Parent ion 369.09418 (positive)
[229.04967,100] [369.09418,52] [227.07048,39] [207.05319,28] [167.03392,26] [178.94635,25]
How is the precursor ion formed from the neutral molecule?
[M+Na]+
Formula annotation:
C18H18O7
Which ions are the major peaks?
227.07048 C14H11O3+, 167.03392 C8H7O4+
Which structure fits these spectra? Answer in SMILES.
COC(=O)c1cc(O)cc(OC)c1C(=O)c1c(O)cc(C)cc1OC
What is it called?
Monomethylsulochrin
MS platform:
Orbitrap ID-X
Collision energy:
NCE 30
